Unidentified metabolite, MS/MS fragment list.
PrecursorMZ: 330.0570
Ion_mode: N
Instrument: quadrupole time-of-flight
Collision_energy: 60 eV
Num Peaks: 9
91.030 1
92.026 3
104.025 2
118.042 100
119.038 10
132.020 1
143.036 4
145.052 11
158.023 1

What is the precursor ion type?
[M-H]-
Write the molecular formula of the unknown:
C15H11ClFN5O
2D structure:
N(c1cnc(C#N)cn1)C1CCN(c2ccc(F)c(Cl)c2)C1=O
Which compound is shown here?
5-{[1-(3-chloro-4-fluorophenyl)-2-oxopyrrolidin-3-yl]amino}pyrazine-2-carbonitrile
